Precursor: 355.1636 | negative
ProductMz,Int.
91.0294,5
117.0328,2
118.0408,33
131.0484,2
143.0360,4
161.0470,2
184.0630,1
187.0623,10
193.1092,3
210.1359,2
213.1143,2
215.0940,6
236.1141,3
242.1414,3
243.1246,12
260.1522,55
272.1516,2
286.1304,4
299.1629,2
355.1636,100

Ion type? [M-H]-. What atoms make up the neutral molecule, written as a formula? C16H20N8O2. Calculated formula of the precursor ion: C16H19N8O2-. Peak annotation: 260.1522 C13H18N5O-, 243.1246 C13H15N4O-, 215.0940 C11H11N4O-, 187.0623 C9H7N4O-, 118.0408 C6H4N3-. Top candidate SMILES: O=C(NCC(NC(=O)c1cnc2cccnn12)C(C)(C)C)c1c[nH]nn1. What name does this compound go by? N-{3,3-dimethyl-1-[(1H-1,2,3-triazol-4-yl)formamido]butan-2-yl}imidazo[1,2-b]pyridazine-3-carboxamide. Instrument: Bruker timsTOF Pro 2. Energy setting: 20/40/60 eV combined. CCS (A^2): 183.9.
